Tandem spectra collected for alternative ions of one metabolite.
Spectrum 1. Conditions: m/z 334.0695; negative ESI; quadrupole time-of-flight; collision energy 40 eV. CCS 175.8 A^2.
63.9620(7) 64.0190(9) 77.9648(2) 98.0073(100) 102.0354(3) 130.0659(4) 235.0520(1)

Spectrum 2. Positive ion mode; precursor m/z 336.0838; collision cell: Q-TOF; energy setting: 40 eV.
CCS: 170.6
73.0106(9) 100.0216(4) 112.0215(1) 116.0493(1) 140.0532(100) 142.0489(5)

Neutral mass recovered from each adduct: 335.0768 from 334.0695 as [M-H]-; 335.0765 from 336.0838 as [M+H]+.
- Formula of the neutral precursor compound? C15H17N3O2S2
- Formula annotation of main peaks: from the [M-H]- precursor, 98.0073 C4H4NS-, 63.9620 O2S-
- SMILES: Cc1cnc(C(C)(C)NS(=O)(=O)Cc2cccc(C#N)c2)s1
- Which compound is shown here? 1-(3-cyanophenyl)-N-[2-(5-methyl-1,3-thiazol-2-yl)propan-2-yl]methanesulfonamide
